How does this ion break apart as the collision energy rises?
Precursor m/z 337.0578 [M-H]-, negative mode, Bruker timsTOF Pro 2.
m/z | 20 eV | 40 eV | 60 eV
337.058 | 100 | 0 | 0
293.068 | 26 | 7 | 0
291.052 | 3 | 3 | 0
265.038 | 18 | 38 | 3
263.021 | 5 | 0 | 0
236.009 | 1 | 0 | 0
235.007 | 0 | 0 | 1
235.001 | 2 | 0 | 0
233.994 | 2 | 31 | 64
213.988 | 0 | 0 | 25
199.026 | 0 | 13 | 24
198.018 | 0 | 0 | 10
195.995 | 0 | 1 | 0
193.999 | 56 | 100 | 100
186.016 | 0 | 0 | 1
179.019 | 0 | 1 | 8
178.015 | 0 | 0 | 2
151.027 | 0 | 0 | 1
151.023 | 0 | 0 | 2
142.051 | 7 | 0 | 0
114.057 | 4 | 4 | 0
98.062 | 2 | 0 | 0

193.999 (C7H4ClF3N-) becomes the base peak at high energy, while 337.058 (C13H13ClF3N2O3-) holds that role at low energy.
{"fragments": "293.068 C12H13ClF3N2O-, 233.994 C9H4ClF3NO-, 213.988 C9H3ClF2NO-, 198.018 C9H3F3NO-, 193.999 C7H4ClF3N-", "formula": "C13H14ClF3N2O3", "smiles": "CC(C(=O)O)N(C)CC(=O)Nc1ccc(Cl)c(C(F)(F)F)c1"}
